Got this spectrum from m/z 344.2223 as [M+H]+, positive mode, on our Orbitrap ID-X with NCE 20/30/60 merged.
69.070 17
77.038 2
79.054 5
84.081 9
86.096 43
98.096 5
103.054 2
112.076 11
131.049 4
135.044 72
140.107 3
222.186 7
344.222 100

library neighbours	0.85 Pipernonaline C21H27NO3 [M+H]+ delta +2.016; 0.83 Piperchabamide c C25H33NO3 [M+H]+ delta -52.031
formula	C21H29NO3
rdbe	8
np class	Alkaloids / Lysine alkaloids / Piperidine alkaloids
name	Piperoleine B
smiles	O=C(CCCCCCC=Cc1ccc2c(c1)OCO2)N1CCCCC1
